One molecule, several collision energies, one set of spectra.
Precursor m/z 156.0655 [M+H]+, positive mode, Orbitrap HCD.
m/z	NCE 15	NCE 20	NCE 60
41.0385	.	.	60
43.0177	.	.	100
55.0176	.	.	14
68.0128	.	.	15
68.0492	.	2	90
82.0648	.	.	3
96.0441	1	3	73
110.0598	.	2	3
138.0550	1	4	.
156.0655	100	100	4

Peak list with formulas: 96.0441 C5H6NO+, 68.0492 C4H6N+, 68.0128 C3H2NO+. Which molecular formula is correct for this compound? C7H9NO3. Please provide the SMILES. CCc1nc(C(=O)O)c(C)o1.
